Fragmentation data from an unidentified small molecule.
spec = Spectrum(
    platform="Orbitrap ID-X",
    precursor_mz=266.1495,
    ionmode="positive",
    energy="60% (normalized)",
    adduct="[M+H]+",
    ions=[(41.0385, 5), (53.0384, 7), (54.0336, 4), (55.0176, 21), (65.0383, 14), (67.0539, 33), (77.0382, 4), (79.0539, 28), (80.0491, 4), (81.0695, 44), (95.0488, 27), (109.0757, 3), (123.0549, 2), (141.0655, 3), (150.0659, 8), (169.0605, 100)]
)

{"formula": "C13H19N3O3", "smiles": "Cc1n[nH]c(=O)c(C(=O)NCC2CCCC2O)c1C"}
